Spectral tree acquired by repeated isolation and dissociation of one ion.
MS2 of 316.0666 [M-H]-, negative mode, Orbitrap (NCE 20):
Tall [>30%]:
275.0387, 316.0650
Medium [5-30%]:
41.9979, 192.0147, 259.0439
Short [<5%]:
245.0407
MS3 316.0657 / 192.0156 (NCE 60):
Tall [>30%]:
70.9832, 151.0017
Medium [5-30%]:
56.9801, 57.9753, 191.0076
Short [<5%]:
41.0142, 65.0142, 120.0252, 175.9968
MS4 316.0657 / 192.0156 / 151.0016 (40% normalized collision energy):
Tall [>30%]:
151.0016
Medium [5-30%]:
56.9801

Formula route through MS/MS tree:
C14H11FN5OS-, minus C5H6N3O gives C9H5FN2S-, minus CHN2 gives C8H4FS-
Q: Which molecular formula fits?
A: C14H12FN5OS
Q: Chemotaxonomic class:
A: Organoheterocyclic compounds > Azoles > Thiazoles
Q: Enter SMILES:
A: c1(-c2csc(NN=C(C)c3nonc3C)n2)ccc(F)cc1
